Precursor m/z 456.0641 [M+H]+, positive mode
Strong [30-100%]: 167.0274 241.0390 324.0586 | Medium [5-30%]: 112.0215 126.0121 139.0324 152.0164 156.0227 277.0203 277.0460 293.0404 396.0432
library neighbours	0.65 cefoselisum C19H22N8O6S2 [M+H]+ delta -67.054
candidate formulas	C16H17N5O7S2 (-0.3 ppm), C15H25Cl2F2NO4S2 (-0.4 ppm), C18H16Cl2F5N3O (-4.9 ppm); 175 CHNOPSFCl formulas within 5 ppm
formula	C16H17N5O7S2
fragments	324.0586 C12H14N5O2S2+; 241.0390 C8H9N4O3S+; 167.0274 C7H7N2OS+
class	Beta lactams
np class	Amino acids and Peptides / β-lactams / Cephalosporins
groups	carboxylic acid, ester, amide, lactam, thioether, thiazole
name	cefotaxime
smiles	c1(N)nc(C(=NOC)C(=O)NC2C(=O)N3C(C(=O)O)=C(COC(C)=O)CSC23)cs1
instrument	Orbitrap ID-X
collision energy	NCE 15%
